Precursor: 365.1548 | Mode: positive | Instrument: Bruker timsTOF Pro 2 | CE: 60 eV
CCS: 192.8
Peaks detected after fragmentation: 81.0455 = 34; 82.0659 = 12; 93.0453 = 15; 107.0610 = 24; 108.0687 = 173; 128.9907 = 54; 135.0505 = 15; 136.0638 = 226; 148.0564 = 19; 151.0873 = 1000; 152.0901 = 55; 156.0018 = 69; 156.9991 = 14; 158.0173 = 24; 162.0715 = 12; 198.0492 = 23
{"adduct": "[M+H]+", "formula": "C18H22ClFN4O", "groups": "amide; aniline nitrogen; benzene ring; pyrrolidine; pyrazole; aryl fluoride; aryl chloride", "smiles": "CC(C)c1cc(C(=O)NC2CCN(c3ccc(Cl)c(F)c3)C2)nn1C"}
